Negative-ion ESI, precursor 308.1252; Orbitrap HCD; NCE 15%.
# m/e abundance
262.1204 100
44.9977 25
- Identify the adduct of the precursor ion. [M+HCOO]-
- Which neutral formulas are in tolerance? C13H17N3O3 (0.0 ppm), C11H19F2N3S (+0.8 ppm), C7H18N7O2P (+3.9 ppm), C10H18FN3O4 (-4.3 ppm), C8H17F4N3O2 (+5.0 ppm); 6 CHNOPSFCl formulas within 5 ppm
- Which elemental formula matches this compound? C13H17N3O3
- What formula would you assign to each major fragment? 262.1204 C13H16N3O3-
- Substructure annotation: amide; methoxy; pyridine
- Molecular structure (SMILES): COc1ncc(NC(=O)C2CC2(C)C)cc1C(N)=O
